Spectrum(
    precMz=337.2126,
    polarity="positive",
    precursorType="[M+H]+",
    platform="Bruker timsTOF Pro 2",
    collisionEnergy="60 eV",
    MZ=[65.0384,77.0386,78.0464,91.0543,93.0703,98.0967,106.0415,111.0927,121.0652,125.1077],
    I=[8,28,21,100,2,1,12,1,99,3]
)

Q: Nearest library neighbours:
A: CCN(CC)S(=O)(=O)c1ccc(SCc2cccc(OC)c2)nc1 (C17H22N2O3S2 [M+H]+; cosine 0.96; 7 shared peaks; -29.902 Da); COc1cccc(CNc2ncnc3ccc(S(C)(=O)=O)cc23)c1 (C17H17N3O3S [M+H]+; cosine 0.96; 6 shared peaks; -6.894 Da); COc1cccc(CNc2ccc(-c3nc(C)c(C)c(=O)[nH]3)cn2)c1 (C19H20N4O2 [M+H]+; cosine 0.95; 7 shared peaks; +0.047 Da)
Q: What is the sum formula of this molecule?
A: C18H28N2O4
Q: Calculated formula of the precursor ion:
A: C18H29N2O4+
Q: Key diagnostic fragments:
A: 91.0543 = benzyl/tropylium; 77.0386 = phenyl
Q: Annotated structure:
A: C(O)CN1C(C)CN(C(=O)COCc2cccc(OC)c2)CC1C
